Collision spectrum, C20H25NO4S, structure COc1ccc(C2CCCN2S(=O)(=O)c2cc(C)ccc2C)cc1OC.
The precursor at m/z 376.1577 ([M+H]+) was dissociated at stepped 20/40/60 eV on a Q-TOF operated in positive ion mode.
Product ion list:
strong (>30%): 191.107 [C12H15O2+]
medium (5-30%): 160.089 [C11H12O+] 238.090 [C12H16NO2S+] 145.065 [C10H9O+] 105.071 [C8H9+] 176.086 159.081 [C11H11O+]
weak (<5%): 121.066 [C8H9O+] 376.159 [C20H26NO4S+] 117.071 [C9H9+] 144.058 [C10H8O+]
Collision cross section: 180.2
